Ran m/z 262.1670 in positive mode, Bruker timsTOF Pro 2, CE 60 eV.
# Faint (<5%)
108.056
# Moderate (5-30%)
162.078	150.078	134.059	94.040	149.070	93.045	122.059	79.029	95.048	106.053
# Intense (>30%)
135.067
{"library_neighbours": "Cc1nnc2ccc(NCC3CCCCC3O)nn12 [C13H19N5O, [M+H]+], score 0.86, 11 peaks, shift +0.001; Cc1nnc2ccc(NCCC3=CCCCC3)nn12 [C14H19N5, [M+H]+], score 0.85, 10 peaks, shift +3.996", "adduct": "[M+H]+", "neutral_mass": "261.1590", "candidate_formulas": "C13H19N5O (+2.9 ppm), C12H24ClN3O (-4.1 ppm), C10H23N5OS (-10.0 ppm); 8 CHNOPSFCl formulas within 10 ppm", "formula": "C13H19N5O", "fragments": "162.078 C7H8N5+, 150.078 C6H8N5+, 135.067 C6H7N4+, 95.048 C6H7O+", "smiles": "Cc1nnc2ccc(NCC3CC(C)OC3C)nn12"}
